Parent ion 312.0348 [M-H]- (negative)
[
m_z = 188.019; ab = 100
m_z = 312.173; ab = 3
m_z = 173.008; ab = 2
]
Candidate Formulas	C13H12FNO5S (+0.2 ppm), C15H9FN3O2P (+1.4 ppm), C6H15ClF3N5S2 (+3.6 ppm), C19H8ClN3 (+4.5 ppm), C14H13F2NOS2 (+4.5 ppm); 34 CHNOPSFCl formulas within 5 ppm
Formula	C13H12FNO5S
Fragments	188.019 C7H7FNO2S-
Smiles	Cc1cc(F)ccc1S(=O)(=O)NCc1ccc(C(=O)O)o1
Instrument	Orbitrap ID-X
Collision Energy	NCE 30
